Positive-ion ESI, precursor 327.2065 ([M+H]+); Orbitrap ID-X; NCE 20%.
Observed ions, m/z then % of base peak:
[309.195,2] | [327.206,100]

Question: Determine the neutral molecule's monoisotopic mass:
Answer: 326.1994
Question: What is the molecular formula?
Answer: C20H26N2O2
Question: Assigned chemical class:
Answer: Alkaloids and derivatives / Cinchona alkaloids
Question: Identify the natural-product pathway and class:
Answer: Alkaloids / Tryptophan alkaloids
Question: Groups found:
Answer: alcohol, methoxy, tertiary amine, benzene ring, pyridine, piperidine
Question: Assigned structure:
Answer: CCC1CN2CCC1CC2C(O)c1ccnc2ccc(OC)cc12
Question: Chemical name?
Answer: hydroquinidine
Question: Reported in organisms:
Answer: Cinchona calisaya, Cinchona pubescens
